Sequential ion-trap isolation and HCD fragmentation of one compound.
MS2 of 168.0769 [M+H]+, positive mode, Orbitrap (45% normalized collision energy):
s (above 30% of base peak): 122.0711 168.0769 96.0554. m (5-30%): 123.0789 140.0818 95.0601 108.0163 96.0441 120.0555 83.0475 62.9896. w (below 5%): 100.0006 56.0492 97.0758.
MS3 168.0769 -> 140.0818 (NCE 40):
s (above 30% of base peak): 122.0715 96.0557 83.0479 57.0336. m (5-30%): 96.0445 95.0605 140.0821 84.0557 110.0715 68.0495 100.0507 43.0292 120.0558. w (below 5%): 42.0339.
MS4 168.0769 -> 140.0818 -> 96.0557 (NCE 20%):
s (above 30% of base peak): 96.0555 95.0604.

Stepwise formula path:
C7H10N3O2+ -(CO)-> C6H10N3O+ -(C2H4O)-> C4H6N3+
Assigned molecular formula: C7H9N3O2
Resolved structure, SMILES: O=C(O)C1CCCc2ncnn21
